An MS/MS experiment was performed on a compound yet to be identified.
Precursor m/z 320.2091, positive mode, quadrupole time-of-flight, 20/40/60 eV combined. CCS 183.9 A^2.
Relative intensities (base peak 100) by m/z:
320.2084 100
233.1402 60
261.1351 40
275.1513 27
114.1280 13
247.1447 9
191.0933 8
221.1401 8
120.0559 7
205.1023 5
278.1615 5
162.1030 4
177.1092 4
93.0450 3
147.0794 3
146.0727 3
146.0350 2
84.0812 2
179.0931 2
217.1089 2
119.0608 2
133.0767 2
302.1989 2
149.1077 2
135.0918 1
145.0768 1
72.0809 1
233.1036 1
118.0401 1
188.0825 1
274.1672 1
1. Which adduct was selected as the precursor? [M+H]+
2. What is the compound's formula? C16H25N5O2
3. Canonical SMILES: CCNC(=O)c1ccc(N2CC(=O)N(C(C)C)C(C)(C)C2)nn1
